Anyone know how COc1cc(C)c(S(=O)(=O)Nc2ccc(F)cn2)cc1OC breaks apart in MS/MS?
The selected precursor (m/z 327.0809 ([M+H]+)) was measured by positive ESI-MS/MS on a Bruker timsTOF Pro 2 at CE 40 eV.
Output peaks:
- MEDIUM: 81.070	91.054	107.050	108.057	121.029	139.075	167.070	230.085	245.072
- STRONG: 109.065	136.052	137.060	151.076	152.084
